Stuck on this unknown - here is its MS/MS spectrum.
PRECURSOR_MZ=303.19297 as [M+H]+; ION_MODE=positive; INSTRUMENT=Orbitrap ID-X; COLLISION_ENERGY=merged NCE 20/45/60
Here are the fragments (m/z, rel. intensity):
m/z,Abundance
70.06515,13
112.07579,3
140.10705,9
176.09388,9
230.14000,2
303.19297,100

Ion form [M+H]+; neutral M computed as 303.19297 - 1.0073 = 302.1857.
Against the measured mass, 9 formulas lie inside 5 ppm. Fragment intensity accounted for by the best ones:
C15H22N6O +0.6 ppm, 100%
C15H30N2S2 +2.2 ppm, 36%
C12H23FN6O2 -3.2 ppm, 94%
C13H27N4O2P -4.9 ppm, 94%
C10H22F4N6 +4.9 ppm, 42%
Preferred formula C15H22N6O -- +0.6 ppm, RDBE 8, strongest fragment support.
Fragment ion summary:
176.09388 C8H10N5+, loss of C7H13NO
140.10705 C8H14NO+, loss of C7H9N5
112.07579 C6H10NO+, loss of C9H13N5
70.06515 C4H8N+, loss of C11H15N5O
Bond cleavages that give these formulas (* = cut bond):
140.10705 *CCC(CC*)N(C)C(C)=O
It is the C15H22N6O compound drawn as c1(C)c(C)nc2ncnn2c1N1CCC(N(C)C(C)=O)CC1.
